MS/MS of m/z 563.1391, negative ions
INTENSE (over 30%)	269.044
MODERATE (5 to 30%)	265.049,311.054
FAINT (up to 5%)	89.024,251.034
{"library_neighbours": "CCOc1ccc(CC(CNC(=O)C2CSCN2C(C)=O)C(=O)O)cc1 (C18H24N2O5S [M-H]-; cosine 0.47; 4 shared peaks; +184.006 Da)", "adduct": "[M-H]-", "neutral_mass": "564.1479", "formula": "C26H28O14", "precursor_ion": "C26H27O14-", "class": "Benzenoids > Anthracenes > Anthraquinones", "smiles": "O=C1c2ccccc2C(=O)c2c1cc(OC1OC(COC3OCC(O)C(O)C3O)C(O)C(O)C1O)c(CO)c2O", "name": "Lucidin-3-O-primveroside", "main_genus": "Rubia", "instrument": "Orbitrap ID-X", "collision_energy": "20% (normalized)"}
